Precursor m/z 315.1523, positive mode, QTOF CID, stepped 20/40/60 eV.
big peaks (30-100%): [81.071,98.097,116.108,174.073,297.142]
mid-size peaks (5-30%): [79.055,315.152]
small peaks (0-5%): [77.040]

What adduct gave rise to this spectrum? [M+H]+
Major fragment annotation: 297.142 C15H19F2N2O2+; 174.073 C8H10F2NO+; 116.108 C6H14NO+; 98.097 C6H12N+; 81.071 C6H9+
Losses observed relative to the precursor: H2O (water) to 297.142
Best-fit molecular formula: C15H20F2N2O3
Number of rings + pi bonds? 6
Putative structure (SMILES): O=C(NCCOc1ccc(F)cc1F)NCC1CCCC1O
Can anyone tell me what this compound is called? 1-[2-(2,4-difluorophenoxy)ethyl]-3-[(2-hydroxycyclopentyl)methyl]urea
